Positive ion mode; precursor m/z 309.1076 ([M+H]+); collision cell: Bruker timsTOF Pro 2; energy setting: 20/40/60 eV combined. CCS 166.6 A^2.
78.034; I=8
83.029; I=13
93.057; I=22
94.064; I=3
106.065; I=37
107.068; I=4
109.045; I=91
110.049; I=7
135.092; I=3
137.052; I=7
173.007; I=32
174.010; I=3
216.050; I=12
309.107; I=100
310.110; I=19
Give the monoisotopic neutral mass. 308.0995
Candidate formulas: C8H17FN8S2 (+0.5 ppm), C15H17FN2O2S (+2.7 ppm), C12H16ClF3N4 (-4.0 ppm), C9H18Cl2N8 (-9.2 ppm); 55 CHNOPSFCl formulas within 10 ppm
Best-fit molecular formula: C15H17FN2O2S
Contained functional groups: sulfonamide, benzene ring, pyridine, aryl fluoride
Inferred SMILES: Cc1cc(S(=O)(=O)N(C)CCc2ccccn2)ccc1F
